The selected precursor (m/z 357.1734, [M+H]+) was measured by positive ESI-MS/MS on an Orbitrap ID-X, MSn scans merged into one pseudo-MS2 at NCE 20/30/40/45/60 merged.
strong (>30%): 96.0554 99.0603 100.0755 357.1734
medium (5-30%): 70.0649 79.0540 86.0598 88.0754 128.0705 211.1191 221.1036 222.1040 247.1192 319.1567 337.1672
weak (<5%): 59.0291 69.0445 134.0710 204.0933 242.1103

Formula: C16H22F2N4O3
Fragments: 337.1672 C16H22FN4O3+; 319.1567 C16H20FN4O2+; 222.1040 C11H13FN3O+; 211.1191 C9H15N4O2+; 100.0755 C5H10NO+; 99.0603 C6H8F+; 96.0554 C4H6N3+; 79.0540 C6H7+
Smiles: O=C(Nc1ccn(CC(=O)N2CCOCC2)n1)C1CCC(F)(F)CC1
